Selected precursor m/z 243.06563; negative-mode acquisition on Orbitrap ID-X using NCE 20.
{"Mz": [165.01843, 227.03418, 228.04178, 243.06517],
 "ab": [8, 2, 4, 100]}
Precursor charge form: [M-H]-
Top-ranked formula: C14H12O4
Identify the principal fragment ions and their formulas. 228.04178 C13H8O4-, 165.01843 C8H5O4-
Which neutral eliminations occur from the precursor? CH3 (a methyl radical) to 228.04178; C6H6 (benzene) to 165.01843
Class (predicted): Benzene and substituted derivatives
Structural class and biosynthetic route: Polyketides / Phloroglucinols / Acyl phloroglucinols
Q: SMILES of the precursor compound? c1cccc(C(=O)c2c(O)cc(OC)cc2O)c1
Common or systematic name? Cotoin
